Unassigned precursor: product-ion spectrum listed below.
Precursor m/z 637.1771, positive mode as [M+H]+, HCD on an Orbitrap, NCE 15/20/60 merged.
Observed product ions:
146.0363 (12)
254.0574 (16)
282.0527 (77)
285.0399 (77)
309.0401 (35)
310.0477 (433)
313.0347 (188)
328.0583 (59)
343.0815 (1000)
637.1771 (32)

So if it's [M+H]+, the molecule itself is 637.1771 - 1.0073 = 636.1698 Da.
Formula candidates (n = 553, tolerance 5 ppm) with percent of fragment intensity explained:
C30H27F2N6O6P +0.1 ppm, 100%
C30H36O11S2 -0.1 ppm, 100%
C33H33ClN2O7S +0.2 ppm, 100%
C31H27ClF2N6O5 -0.2 ppm, 100%
C29H32O16 +1.2 ppm, 100%
Candidate C29H32O16 preferred (+1.2 ppm, RDBE 14); candidates such as C30H36O11S2 achieve the same coverage only with more heteroatom kinds.
Product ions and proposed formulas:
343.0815 C18H15O7+, loss of C11H18O9
313.0347 C16H9O7+, loss of C13H24O9
310.0477 C17H10O6+, loss of C12H23O10
285.0399 C15H9O6+, loss of C14H24O10
282.0527 C16H10O5+, loss of C13H23O11
Each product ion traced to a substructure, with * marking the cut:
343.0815 *Oc1cc2occ(-c3ccc4c(c3)OCO4)c(=O)c2c(OC)c1OC
ID: COc1c(OC2OC(COC3OCC(O)(CO)C3O)C(O)C(O)C2O)cc2occ(-c3ccc4c(c3)OCO4)c(=O)c2c1OC  FORMULA: C29H32O16
Which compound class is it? Isoflavonoids / Isoflavonoid O-glycosides
